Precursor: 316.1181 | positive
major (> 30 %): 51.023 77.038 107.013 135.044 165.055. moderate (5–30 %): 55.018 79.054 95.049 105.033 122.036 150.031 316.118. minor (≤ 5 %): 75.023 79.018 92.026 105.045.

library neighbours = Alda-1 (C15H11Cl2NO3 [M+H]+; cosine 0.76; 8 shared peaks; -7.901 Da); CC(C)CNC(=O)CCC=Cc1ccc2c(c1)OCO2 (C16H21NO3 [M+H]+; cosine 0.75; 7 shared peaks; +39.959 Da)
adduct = [M+H]+
formula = C17H17NO5
fragments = 165.055 C9H9O3+; 135.044 C8H7O2+; 122.036 C7H6O2+; 107.013 C6H3O2+; 77.038 C6H5+
rdbe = 10
smiles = COc1cccc(OC)c1C(=O)NCc1ccc2c(c1)OCO2
name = N-(1,3-benzodioxol-5-ylmethyl)-2,6-dimethoxybenzamide
instrument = Orbitrap ID-X, MSn scans merged into one pseudo-MS2
collision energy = merged NCE 20/30/40/60
